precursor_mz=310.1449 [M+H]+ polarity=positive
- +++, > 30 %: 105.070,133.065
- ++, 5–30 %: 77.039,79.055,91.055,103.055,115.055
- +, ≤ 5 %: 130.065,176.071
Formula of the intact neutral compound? C19H19NO3. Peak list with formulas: 133.065 C9H9O+, 115.055 C9H7+, 105.070 C8H9+, 91.055 C7H7+, 79.055 C6H7+. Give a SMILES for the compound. CCc1ccccc1C(=O)Nc1ccc(C2CC2C(=O)O)cc1. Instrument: Bruker timsTOF Pro 2. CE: 40 eV.
